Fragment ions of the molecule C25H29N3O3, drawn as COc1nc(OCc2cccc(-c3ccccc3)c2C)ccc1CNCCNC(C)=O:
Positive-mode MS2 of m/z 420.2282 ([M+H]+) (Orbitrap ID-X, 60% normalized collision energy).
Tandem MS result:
mz,intensity
141.0701,3
153.0701,7
165.0702,18
166.0779,100
179.0859,7
181.1014,79
